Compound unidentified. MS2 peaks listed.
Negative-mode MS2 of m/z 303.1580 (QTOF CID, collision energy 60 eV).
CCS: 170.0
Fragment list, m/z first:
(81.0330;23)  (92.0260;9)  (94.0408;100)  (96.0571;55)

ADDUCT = [M-H]-
NEUTRAL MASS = 304.1648
FORMULA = C14H20N6O2
RDBE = 8
SMILES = Cn1cc(OC2CCCC2NC(=O)Cc2cnnn2C)cn1
